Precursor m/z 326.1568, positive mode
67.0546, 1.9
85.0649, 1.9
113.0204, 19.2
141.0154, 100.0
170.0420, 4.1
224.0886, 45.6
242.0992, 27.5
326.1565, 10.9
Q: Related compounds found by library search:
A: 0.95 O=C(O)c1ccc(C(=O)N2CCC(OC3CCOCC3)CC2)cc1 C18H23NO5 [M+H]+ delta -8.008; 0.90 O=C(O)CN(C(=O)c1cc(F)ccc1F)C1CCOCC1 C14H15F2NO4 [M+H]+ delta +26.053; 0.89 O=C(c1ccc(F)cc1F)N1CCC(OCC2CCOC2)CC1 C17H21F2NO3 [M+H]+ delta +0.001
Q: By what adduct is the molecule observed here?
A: [M+H]+
Q: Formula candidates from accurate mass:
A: C17H21F2NO3 (+1.8 ppm), C14H26Cl2FN3 (+2.3 ppm), C7H19F4N7O3 (+3.0 ppm), C12H19F4N5O (-9.4 ppm); 32 CHNOPSFCl formulas within 10 ppm
Q: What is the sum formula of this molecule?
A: C17H21F2NO3
Q: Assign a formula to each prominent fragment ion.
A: 242.0992 C12H14F2NO2+, 224.0886 C12H12F2NO+, 170.0420 C8H6F2NO+, 141.0154 C7H3F2O+, 113.0204 C6H3F2+
Q: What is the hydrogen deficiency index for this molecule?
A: 7
Q: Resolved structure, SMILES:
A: O=C(c1cccc(F)c1F)N1CCC(OC2CCOCC2)CC1
Q: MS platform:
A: Bruker timsTOF Pro 2
Q: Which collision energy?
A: 20/40/60 eV combined
Q: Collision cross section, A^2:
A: 177.9
